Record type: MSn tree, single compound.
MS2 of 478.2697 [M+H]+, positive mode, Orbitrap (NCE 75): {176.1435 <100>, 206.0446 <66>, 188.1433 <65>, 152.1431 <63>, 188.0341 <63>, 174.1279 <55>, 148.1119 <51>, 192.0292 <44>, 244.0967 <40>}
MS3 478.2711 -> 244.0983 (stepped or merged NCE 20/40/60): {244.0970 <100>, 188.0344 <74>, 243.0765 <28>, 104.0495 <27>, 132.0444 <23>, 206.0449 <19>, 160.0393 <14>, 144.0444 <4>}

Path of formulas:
C28H36N3O4+ -(C14H22N2O)-> C14H14NO3+
Q: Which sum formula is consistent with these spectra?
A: C28H35N3O4
Q: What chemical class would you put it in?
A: Organoheterocyclic compounds > Benzopyrans > 1-benzopyrans
Q: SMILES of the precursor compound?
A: CC1CCN2CC34CC5(C(=O)Nc6c5ccc5c6C(=O)CC(C)(C)O5)C(C)(C)C3CC12C(=O)N4C
